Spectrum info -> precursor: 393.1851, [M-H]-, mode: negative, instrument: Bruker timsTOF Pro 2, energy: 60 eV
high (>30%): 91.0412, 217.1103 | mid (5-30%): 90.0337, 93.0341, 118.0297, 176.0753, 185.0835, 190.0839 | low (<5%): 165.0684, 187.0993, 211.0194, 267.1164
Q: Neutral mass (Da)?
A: 394.1926
Q: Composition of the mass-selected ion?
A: C20H29N2O4S-
Q: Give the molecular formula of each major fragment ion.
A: 217.1103 C13H15NO2-, 118.0297 C7H4NO-, 93.0341 C6H5O-
Q: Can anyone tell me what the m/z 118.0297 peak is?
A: C7H4NO-
Q: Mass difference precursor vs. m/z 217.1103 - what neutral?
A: C7H14NO2S
Q: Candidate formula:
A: C20H30N2O4S
Q: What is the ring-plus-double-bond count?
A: 7
Q: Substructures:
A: amide; methoxy; sulfonamide; benzene ring
Q: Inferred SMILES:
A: COC1(CC(=O)Nc2cccc(S(=O)(=O)N(C)C3CCCCC3)c2)CCC1
